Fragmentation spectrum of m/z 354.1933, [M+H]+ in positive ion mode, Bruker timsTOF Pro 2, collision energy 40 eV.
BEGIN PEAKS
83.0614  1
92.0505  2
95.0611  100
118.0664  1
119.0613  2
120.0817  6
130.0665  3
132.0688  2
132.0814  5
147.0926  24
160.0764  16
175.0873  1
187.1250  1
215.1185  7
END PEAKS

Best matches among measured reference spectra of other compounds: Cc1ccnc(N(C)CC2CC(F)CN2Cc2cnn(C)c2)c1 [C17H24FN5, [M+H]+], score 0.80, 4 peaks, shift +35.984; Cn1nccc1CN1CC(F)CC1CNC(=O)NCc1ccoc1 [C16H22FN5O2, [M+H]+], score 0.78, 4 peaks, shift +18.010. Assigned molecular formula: C19H23N5O2. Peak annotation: 215.1185 C13H15N2O+; 160.0764 C10H10NO+; 147.0926 C9H11N2+; 120.0817 C8H10N+; 95.0611 C5H7N2+. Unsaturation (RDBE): 11. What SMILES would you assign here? Cn1cc(CNC(=O)C2CCC(=O)N(C3CC3)C2c2ccncc2)cn1. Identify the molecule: (2S,3S)-1-cyclopropyl-N-[(1-methyl-1H-pyrazol-4-yl)methyl]-6-oxo-2-(pyridin-4-yl)piperidine-3-carboxamide.
